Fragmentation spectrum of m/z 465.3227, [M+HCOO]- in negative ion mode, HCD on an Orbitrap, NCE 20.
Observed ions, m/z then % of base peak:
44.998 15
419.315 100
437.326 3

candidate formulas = C26H44O4 (+1.3 ppm), C23H45FO5 (-1.4 ppm), C24H46F2OS (+1.8 ppm), C24H49FS2 (-3.5 ppm); 12 CHNOPSFCl formulas within 5 ppm
formula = C26H44O4
fragments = 419.315 C26H43O4-; 44.998 CHO2-
class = Steroids and steroid derivatives / Bile acids, alcohols and derivatives
groups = carboxylic acid, alcohol, steroid-type tetracycle
smiles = CCC1C(O)C2C3CCC(C(C)CCC(=O)O)C3(C)CCC2C2(C)CCC(O)CC12
name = Obeticholic acid
